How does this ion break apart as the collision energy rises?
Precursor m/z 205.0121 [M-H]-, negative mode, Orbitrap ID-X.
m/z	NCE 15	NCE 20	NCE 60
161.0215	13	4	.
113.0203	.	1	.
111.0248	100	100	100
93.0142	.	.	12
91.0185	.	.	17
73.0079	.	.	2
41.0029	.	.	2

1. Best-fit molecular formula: C8H5F3O3
2. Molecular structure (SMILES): O=C(O)c1c(F)cccc1OC(F)F
3. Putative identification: 2-(difluoromethoxy)-6-fluorobenzoic acid
